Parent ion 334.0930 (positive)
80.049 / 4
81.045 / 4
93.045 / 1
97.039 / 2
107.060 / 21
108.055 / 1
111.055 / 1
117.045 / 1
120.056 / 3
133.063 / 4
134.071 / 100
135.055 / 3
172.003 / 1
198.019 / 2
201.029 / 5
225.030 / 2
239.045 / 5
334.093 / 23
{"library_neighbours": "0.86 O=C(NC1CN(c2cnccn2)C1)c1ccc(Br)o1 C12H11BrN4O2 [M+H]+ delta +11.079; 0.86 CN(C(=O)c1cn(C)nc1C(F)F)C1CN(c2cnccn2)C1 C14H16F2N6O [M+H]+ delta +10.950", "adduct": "[M+H]+", "formula": "C15H13F2N5S", "fragments": "239.045 C11H9F2N2S+, 201.029 C8H7F2N2S+, 134.071 C7H8N3+, 133.063 C7H7N3+, 107.060 C6H7N2+, 81.045 C4H5N2+", "groups": "benzene ring; thiazole; aryl fluoride", "smiles": "c1c(F)cc2sc(N(C)C3CN(c4cnccn4)C3)nc2c1F", "instrument": "Orbitrap ID-X", "collision_energy": "NCE 20/30/60 merged"}
